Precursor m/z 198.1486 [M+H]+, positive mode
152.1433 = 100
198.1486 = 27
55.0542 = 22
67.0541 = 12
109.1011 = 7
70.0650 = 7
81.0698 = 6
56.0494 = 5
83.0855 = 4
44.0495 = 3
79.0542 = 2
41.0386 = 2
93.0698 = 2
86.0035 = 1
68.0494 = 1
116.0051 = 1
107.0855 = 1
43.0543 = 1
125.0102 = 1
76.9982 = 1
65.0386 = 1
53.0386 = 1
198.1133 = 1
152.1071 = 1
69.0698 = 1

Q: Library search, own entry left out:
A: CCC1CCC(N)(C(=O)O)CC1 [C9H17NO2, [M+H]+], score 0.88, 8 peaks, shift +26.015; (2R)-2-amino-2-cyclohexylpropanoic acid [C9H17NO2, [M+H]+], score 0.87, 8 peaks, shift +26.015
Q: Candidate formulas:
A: C11H19NO2 (-1.3 ppm)
Q: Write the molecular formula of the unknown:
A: C11H19NO2
Q: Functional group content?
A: carboxylic acid, secondary amine, pyrrolidine
Q: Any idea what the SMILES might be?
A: O=C(O)C1CC(C2CCCCC2)CN1
Q: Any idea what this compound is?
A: trans-4-Cyclohexyl-L-proline
Q: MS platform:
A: Orbitrap ID-X, MSn scans merged into one pseudo-MS2
Q: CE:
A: merged NCE 20/30/40/60
